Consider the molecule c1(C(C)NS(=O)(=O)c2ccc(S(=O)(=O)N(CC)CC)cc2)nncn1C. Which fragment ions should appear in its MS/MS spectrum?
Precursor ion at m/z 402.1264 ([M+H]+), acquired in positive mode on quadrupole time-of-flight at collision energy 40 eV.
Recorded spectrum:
110.0721 ... 1.00
84.0560 ... 0.94
197.0512 ... 0.46
212.0744 ... 0.22
261.0125 ... 0.10
276.0364 ... 0.09
266.0822 ... 0.04
72.0809 ... 0.03
319.0781 ... 0.03
402.1277 ... 0.02
199.0473 ... 0.02
Ion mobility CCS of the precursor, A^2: 185.1
